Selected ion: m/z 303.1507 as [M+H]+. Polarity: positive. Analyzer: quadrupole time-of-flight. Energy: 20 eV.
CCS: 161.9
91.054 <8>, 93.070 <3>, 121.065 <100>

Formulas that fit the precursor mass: C17H19FN2O2 (+1.2 ppm), C11H25Cl2FN4 (-2.0 ppm), C7H17F3N8O2 (+2.5 ppm), C14H20F2N2O3 (-2.6 ppm); 32 CHNOPSFCl formulas within 10 ppm
Formula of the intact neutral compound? C17H19FN2O2
Structure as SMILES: COc1ccccc1CNC(=O)NCCc1ccc(F)cc1
